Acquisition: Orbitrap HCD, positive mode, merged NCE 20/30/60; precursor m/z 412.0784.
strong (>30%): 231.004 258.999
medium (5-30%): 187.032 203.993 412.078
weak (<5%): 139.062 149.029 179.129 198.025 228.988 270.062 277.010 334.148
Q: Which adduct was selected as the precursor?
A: [M+H]+
Q: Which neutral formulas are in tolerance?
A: C20H17N3O3S2 (0.0 ppm), C16H20ClF2NO5S (-1.8 ppm), C11H18ClN7O6S (-4.0 ppm), C20H20ClF2NS2 (+4.3 ppm); 111 CHNOPSFCl formulas within 5 ppm
Q: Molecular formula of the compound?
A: C20H17N3O3S2
Q: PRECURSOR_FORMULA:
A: C20H18N3O3S2+
Q: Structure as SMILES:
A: COc1ccc(OC)c(NC(=O)c2sc3nc(-c4cccs4)ccc3c2N)c1
